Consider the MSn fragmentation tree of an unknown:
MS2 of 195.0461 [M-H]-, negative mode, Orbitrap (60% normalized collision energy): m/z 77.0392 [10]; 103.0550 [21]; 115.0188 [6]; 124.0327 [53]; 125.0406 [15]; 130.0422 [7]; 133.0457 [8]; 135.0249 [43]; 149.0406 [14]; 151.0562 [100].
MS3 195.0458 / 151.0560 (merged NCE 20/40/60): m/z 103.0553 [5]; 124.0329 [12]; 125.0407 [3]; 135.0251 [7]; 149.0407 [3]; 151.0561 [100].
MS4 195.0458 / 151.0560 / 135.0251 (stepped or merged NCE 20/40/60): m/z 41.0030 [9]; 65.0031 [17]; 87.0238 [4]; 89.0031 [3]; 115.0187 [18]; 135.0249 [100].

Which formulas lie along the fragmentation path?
C10H8FO3-, minus CO2 gives C9H8FO-, minus CH4 gives C8H4FO-
Q: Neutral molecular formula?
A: C10H9FO3
Q: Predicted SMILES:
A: c1c(F)ccc2c1CC(C(=O)O)CO2
Q: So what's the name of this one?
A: 6-Fluorochroman-3-carboxylic acid
